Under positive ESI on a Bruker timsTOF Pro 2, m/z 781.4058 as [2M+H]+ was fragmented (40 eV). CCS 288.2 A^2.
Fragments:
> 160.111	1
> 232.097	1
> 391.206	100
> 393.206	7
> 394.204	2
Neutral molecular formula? C21H30N2O3S. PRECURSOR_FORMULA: C42H61N4O6S2+. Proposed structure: CCCCS(=O)(=O)N1CCC(C(=O)N2CC3CCC2c2ccccc23)CC1.
